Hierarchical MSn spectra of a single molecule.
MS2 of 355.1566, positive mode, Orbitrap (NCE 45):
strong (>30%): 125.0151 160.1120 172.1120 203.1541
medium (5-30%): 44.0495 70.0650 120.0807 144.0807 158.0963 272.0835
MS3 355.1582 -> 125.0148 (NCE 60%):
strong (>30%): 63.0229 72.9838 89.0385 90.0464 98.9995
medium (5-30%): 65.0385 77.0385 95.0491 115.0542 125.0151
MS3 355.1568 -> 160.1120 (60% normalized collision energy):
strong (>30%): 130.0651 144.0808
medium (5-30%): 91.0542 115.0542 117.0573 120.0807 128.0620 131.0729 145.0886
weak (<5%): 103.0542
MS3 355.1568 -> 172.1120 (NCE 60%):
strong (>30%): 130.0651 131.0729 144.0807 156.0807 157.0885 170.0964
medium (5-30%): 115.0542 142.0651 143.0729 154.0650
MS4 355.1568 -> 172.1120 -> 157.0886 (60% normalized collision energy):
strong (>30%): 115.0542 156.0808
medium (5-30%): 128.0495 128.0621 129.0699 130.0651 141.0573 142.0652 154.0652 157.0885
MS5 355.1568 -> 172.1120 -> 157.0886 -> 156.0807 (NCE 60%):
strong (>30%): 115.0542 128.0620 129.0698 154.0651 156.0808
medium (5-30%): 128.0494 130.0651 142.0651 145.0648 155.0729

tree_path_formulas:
C21H24ClN2O+ -(C14H18N2O)-> C7H6Cl+
C21H24ClN2O+ -(C10H10ClNO)-> C11H14N+
C21H24ClN2O+ -(C9H10ClNO)-> C12H14N+ -(CH3)-> C11H11N+ -(H)-> C11H10N+
What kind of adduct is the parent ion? [M+H]+. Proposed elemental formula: C21H23ClN2O. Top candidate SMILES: Cc1ccc2c(c1)C1CN(C)CCC1N2C(=O)Cc1ccc(Cl)cc1. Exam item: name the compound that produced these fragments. 5-[(4-chlorophenyl)acetyl]-2,8-dimethyl-2,3,4,4a,5,9b-hexahydro-1H-pyrido[4,3-b]indole.
